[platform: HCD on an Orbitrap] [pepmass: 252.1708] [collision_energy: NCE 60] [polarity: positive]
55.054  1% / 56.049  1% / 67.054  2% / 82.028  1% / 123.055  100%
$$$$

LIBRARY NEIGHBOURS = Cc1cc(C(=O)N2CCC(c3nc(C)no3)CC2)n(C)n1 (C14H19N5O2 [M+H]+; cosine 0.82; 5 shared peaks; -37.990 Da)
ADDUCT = [M+H]+
CANDIDATE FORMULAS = C13H21N3O2 (+0.6 ppm), C10H22FN3O3 (-4.0 ppm), C8H22ClN7 (+4.0 ppm)
FORMULA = C13H21N3O2
SMILES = Cc1c(C(=O)N2CCCC(C)(O)CC2)cnn1C
